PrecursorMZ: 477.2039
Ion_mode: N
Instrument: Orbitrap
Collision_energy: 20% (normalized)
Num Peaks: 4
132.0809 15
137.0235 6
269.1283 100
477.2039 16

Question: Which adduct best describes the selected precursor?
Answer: [M-H]-
Question: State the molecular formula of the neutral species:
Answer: C27H30N2O6
Question: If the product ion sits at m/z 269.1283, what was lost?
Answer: C11H12O4
Question: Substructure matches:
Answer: amide, methoxy, aniline nitrogen, benzene ring
Question: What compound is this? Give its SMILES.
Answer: COc1ccc(CCNC(=O)COc2coc(CN3c4ccccc4CC3C)cc2=O)cc1OC
